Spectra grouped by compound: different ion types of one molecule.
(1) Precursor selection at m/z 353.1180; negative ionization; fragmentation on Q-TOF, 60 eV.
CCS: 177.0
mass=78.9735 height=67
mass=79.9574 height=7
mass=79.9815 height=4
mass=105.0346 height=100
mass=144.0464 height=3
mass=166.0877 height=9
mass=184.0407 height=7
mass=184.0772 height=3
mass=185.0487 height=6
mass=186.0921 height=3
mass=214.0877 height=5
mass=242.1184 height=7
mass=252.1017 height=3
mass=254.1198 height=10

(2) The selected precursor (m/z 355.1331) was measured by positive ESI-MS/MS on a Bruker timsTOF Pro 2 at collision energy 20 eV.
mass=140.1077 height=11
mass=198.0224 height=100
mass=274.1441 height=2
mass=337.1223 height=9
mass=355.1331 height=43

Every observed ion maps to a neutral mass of 354.1253 from 353.1180 as [M-H]-, 354.1258 from 355.1331 as [M+H]+.
MolecularFormula:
C16H22N2O5S
Identify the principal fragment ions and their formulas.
from the [M-H]- precursor, 254.1198 C16H16NO2-; 184.0407 C11H6NO2-; 166.0877 C9H12NO2-; 105.0346 C7H5O-; 78.9735 HNO2S-
Candidate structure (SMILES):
c1ccc(C(=O)N2CCCCC2CCC(=O)O)cc1CS(N)(=O)=O
Name:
3-{1-[3-(sulfamoylmethyl)benzoyl]piperidin-2-yl}propanoic acid
